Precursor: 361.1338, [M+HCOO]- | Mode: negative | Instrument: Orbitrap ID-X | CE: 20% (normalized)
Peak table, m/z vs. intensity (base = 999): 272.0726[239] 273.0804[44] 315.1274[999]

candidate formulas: C16H20N4OS (-0.6 ppm), C15H22ClFN2O2 (+0.7 ppm), C17H21N2O2P (+4.8 ppm); 23 CHNOPSFCl formulas within 5 ppm
formula: C16H20N4OS
precursor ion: C17H21N4O3S-
fragments: 315.1274 C16H19N4OS-; 273.0804 C13H13N4OS-
smiles: COCCn1c(SC(C)C)nnc1-c1c[nH]c2ccccc12
